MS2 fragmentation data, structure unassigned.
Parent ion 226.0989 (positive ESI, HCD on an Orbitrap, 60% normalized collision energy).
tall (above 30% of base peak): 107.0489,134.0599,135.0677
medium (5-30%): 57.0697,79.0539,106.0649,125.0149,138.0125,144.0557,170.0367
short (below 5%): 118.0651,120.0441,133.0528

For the [M+H-H2O]+ case the neutral comes to 226.0989 + 17.0033 = 243.1022 Da.
The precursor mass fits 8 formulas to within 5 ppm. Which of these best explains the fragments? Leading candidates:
C11H18NO3P -1.0 ppm, 94%
C10H14FN3O3 +1.1 ppm, 93%
C12H18ClNO2 -1.7 ppm, 94%
Equal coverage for C12H18ClNO2 and C11H18NO3P in the MS/MS; the formula we report is C12H18ClNO2 (-1.7 ppm, RDBE 4).
Breaking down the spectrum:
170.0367 C8H9ClNO+, loss of butene (C4H8)
135.0677 C8H9NO+, loss of C4H8Cl
134.0599 C8H8NO+, loss of C4H9Cl
125.0149 C7H6Cl+, loss of C5H11NO; chlorobenzyl
120.0441 C7H6NO+, loss of C5H11Cl
107.0489 C7H7O+, loss of C5H10ClN
106.0649 C7H8N+, loss of C5H9ClO
79.0539 C6H7+, loss of C6H10ClNO
57.0697 C4H9+, loss of C8H8ClNO; butyl cation
Class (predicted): Phenols / Halophenols
Identified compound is Hoku-81; C12H18ClNO2; CC(C)(C)NCC(O)c1ccc(O)cc1Cl
